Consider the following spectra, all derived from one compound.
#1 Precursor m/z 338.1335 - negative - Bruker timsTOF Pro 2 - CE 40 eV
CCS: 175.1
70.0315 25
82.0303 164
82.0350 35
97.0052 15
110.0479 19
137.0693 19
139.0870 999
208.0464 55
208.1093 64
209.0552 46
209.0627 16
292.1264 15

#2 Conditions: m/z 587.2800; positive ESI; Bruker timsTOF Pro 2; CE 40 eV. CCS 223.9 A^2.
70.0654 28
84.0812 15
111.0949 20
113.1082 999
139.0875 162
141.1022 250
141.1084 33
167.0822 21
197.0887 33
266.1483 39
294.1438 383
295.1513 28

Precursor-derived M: 293.1353 from 338.1335 as [M+HCOO]-, 293.1364 from 587.2800 as [2M+H]+.
formula	C12H18F3N3O2
fragments	from the [M+HCOO]- precursor, 209.0552 C7H8F3N2O2-; 208.1093 C10H14N3O2-; 208.0464 C7H7F3N2O2-; 139.0870 C7H11N2O-; 82.0303 C4H4NO-
smiles	CC(CC(F)(F)F)NC(=O)N1CCN(C2CC2)C(=O)C1
